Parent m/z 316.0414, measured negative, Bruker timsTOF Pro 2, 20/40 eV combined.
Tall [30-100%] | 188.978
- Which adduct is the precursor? [M-H]-
- Deduce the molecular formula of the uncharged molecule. C13H16ClNO4S
- Main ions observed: 188.978 C7H6ClO2S-
- Tentative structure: O=C(NCC1CCCO1)c1cc(S(C)(=O)=O)ccc1Cl
